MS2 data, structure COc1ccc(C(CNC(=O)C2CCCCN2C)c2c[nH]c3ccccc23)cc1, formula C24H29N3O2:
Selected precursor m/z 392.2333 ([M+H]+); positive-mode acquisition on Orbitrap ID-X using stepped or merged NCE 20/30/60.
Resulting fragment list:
**LOW (up to 5%)** 139.075 211.125
**MID (5 to 30%)** 70.065 275.176 392.234
**HIGH (over 30%)** 98.096
